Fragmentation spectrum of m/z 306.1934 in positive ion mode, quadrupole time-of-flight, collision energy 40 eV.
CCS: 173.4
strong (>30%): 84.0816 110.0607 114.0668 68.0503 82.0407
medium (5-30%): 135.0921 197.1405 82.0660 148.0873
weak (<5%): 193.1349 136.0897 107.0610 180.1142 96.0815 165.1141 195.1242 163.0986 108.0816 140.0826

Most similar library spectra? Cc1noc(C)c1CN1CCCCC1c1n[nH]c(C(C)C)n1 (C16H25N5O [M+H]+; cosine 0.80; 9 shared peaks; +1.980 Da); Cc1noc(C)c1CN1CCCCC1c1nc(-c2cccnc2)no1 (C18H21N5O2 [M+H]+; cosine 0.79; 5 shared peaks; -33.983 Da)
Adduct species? [M+H]+
Molecular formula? C15H23N5O2
Main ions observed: 114.0668 C4H8N3O+; 110.0607 C6H8NO+; 84.0816 C5H10N+; 82.0407 C3H4N3+; 68.0503 C4H6N+
Assign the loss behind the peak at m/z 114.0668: C11H16N2O
Groups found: methoxy, tertiary amine, piperidine
Translate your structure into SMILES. COCc1n[nH]c(C2CCCCN2Cc2c(C)noc2C)n1
Record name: 1-[(3,5-dimethyl-1,2-oxazol-4-yl)methyl]-2-[3-(methoxymethyl)-1H-1,2,4-triazol-5-yl]piperidine
